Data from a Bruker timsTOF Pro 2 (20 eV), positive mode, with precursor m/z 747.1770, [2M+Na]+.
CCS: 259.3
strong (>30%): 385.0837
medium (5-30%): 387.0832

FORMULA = C17H18N2O5S
